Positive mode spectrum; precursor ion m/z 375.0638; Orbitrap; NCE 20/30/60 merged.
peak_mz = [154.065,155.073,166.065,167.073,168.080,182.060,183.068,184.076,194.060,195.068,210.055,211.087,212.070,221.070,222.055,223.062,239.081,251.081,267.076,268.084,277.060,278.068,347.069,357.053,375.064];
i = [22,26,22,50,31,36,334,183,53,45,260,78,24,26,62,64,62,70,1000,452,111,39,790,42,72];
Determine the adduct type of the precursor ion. [M+H]+. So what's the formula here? C17H14N2O6S. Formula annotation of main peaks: 347.069 C16H15N2O5S+, 268.084 C15H12N2O3+, 267.076 C15H11N2O3+. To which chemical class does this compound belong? 1-benzopyrans. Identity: Iguratimod. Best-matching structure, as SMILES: CS(=O)(=O)Nc1cc2occ(NC=O)c(=O)c2cc1Oc1ccccc1.
